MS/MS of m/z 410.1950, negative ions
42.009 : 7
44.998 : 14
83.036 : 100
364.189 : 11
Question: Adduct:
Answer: [M+HCOO]-
Question: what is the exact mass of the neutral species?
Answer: 365.1964
Question: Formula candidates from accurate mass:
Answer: C19H23N7O (+1.1 ppm), C16H24FN7O2 (-2.1 ppm), C18H33ClFNOS (+3.4 ppm), C24H25F2N (+3.5 ppm), C11H27F4N7S (-4.6 ppm); 22 CHNOPSFCl formulas within 5 ppm
Question: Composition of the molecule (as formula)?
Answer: C19H23N7O
Question: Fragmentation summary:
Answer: 364.189 C19H22N7O-; 83.036 C2H3N4-
Question: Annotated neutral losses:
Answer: CH2O2 (formic acid from the adduct) to 364.189
Question: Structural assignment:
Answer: Cc1nnnn1C(Cc1ccccc1)C(=O)NCc1cccc(N(C)C)n1
Question: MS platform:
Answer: Orbitrap ID-X
Question: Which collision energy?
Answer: merged NCE 15/20/60
